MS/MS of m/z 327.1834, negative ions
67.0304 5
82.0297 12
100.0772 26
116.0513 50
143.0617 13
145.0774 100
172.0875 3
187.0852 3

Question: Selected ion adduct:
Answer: [M-H]-
Question: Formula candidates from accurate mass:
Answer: C18H24N4O2 (+2.3 ppm), C14H29FO7 (+2.9 ppm), C11H21FN10O (+7.0 ppm), C11H29FN6S2 (+8.4 ppm); 30 CHNOPSFCl formulas within 10 ppm
Question: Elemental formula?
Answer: C18H24N4O2
Question: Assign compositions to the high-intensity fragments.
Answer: 172.0875 C10H10N3-, 145.0774 C9H9N2-, 143.0617 C9H7N2-, 116.0513 C8H6N-, 100.0772 C5H10NO-, 82.0297 C4H4NO-, 67.0304 C3H3N2-
Question: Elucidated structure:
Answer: c1cnn(-c2ccccc2CNC(=O)CCNC(=O)C(C)(C)C)c1
Question: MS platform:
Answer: Bruker timsTOF Pro 2
Question: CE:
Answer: 40 eV
Question: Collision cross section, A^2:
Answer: 183.7
